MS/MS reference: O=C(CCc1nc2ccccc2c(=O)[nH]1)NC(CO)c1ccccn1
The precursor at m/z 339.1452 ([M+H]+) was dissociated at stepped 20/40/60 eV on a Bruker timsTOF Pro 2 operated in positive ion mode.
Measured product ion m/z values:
MZ|Int.|Ion
92.0497|6|C6H6N+
93.0576|20|C6H7N+
94.0652|15|C6H8N+
120.0445|7|C7H6NO+
121.0763|31|C7H9N2+
122.0603|23|C7H8NO+
130.0657|9|
131.0606|14|C8H7N2+
132.0449|11|C8H6NO+
139.0872|72|C7H11N2O+
155.0613|8|C10H7N2+
173.0714|100|C10H9N2O+
201.0662|93|C11H9N2O2+
291.1242|14|C17H15N4O+
321.1354|23|C18H17N4O2+
339.1454|7|C18H19N4O3+
CCS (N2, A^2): 177.2
